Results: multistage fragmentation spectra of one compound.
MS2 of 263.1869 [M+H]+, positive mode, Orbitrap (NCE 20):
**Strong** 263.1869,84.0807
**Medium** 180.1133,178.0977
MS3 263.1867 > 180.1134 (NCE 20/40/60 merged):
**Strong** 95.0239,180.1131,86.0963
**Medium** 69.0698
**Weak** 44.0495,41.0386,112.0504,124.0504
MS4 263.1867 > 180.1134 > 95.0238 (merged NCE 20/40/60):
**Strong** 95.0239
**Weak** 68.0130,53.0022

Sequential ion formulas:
C14H23N4O+ -(C5H9N)-> C9H14N3O+ -(C5H11N)-> C4H3N2O+
FORMULA	C14H22N4O
SMILES	CC1(CNC(=O)c2cnn(C3CCCNC3)c2)CC1
